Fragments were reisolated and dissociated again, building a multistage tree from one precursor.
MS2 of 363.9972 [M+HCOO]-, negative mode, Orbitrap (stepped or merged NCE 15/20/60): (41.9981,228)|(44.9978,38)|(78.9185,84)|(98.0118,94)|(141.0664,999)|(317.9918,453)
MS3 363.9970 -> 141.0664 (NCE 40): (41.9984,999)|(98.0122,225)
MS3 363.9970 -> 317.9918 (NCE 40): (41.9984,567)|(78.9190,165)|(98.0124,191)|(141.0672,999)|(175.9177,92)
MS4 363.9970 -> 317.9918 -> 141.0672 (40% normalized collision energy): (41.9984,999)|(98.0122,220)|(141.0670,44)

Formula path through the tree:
C11H15BrN3O4S- -(C5H6BrNO2S)-> C6H9N2O2-
C11H15BrN3O4S- -(CH2O2)-> C10H13BrN3O2S- -(C4H4BrNS)-> C6H9N2O2-
Assigned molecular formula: C10H14BrN3O2S
Deduced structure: CC(C)C(NC(=O)Nc1cscc1Br)C(N)=O
